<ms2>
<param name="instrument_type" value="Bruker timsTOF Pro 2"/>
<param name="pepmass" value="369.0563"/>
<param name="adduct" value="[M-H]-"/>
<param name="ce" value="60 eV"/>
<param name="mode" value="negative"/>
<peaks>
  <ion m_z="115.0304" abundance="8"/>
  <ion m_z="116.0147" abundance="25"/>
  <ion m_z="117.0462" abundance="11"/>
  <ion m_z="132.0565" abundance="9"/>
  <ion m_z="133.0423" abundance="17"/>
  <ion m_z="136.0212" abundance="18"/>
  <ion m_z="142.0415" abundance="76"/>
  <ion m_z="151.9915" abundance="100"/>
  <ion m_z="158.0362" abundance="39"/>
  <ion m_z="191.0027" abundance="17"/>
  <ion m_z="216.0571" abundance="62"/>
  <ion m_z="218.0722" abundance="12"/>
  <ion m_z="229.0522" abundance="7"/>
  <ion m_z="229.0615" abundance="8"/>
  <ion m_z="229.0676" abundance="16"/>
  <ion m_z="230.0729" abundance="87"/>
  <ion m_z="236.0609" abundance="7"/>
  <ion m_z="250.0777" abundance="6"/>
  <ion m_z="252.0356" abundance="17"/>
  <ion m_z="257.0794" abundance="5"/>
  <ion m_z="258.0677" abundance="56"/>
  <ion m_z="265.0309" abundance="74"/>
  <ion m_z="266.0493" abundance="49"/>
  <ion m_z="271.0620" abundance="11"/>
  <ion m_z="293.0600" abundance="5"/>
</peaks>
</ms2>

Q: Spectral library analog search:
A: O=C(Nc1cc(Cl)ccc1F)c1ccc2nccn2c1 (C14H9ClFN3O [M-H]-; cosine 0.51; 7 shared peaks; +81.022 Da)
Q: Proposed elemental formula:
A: C18H12ClFN4O2
Q: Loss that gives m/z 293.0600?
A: C2HFO2
Q: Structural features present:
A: amide; benzene ring; imidazole; aryl fluoride; aryl chloride
Q: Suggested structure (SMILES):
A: Cc1onc(-c2c(F)cccc2Cl)c1C(=O)Nc1nc2ccccc2[nH]1
